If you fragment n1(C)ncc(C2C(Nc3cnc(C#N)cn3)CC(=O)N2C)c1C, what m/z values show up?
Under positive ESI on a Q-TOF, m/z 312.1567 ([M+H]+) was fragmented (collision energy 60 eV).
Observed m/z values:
{157.052 : 98 [C8H5N4+], 133.077 : 98 [C8H9N2+], 133.052 : 28 [C6H5N4+], 131.036 : 42 [C6H3N4+], 130.041 : 49 [C7H4N3+], 119.061 : 23 [C7H7N2+], 118.054 : 25 [C7H6N2+], 109.077 : 100 [C6H9N2+], 104.025 : 37 [C5H2N3+], 103.030 : 27 [C6H3N2+], 97.076 : 24 [C5H9N2+], 96.045 : 28 [C5H6NO+]}
